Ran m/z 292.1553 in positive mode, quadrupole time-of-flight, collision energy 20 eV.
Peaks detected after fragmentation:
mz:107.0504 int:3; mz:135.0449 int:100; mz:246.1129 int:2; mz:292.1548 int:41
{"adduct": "[M+H]+", "formula": "C16H21NO4", "diagnostic_ions": "135.0449 = methylenedioxybenzyl or methoxybenzoyl", "smiles": "c1cc(OC)cc(C(=O)N2CCC(C(=O)OCC)CC2)c1"}
